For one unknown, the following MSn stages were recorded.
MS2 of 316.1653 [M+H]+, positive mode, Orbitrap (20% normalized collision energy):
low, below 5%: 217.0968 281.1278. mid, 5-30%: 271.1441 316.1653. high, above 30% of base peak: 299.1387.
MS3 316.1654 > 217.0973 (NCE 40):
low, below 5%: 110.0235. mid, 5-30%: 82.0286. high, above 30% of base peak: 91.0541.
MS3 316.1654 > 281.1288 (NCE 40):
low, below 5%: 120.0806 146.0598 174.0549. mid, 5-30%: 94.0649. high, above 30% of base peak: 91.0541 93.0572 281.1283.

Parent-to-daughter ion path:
C17H22N3O3+ -(C5H9NO)-> C12H13N2O2+
C17H22N3O3+ -(H5NO)-> C17H17N2O2+
1. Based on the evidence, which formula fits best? C17H21N3O3
2. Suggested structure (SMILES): NC(=O)C1CCN(C2CC(=O)N(Cc3ccccc3)C2=O)CC1
